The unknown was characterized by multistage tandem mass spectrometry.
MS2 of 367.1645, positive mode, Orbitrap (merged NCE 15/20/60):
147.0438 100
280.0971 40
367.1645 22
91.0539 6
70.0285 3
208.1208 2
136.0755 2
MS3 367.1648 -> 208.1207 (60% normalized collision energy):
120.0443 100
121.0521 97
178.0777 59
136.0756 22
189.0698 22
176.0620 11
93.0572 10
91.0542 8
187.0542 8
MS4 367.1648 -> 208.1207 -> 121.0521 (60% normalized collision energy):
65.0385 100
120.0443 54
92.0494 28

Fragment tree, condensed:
C21H23N2O4+ -(C10H7O2)-> C11H16N2O2+ -(C4H9NO)-> C7H7NO+
Q: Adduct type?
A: [M+H]+
Q: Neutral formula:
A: C21H22N2O4
Q: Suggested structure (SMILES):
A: Cc1c(NC(=O)c2ccc3c(c2)CCO3)cccc1C(=O)N1CCOCC1
